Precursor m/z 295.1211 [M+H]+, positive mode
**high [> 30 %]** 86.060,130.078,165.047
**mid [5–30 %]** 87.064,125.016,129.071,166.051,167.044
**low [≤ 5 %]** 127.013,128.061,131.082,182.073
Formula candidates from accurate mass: C15H19ClN2O2 (+1.1 ppm), C13H23FO2S2 (+5.0 ppm), C8H13F3N8O (-8.9 ppm); 33 CHNOPSFCl formulas within 10 ppm
Formula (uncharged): C15H19ClN2O2
Ring/double-bond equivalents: 7
Enter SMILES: O1CCNCC1C(=O)N1CCCC1c1ccc(Cl)cc1
Best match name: 2-[2-(4-chlorophenyl)pyrrolidine-1-carbonyl]morpholine
Instrument: Bruker timsTOF Pro 2
Which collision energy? 40 eV
CCS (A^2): 169.7
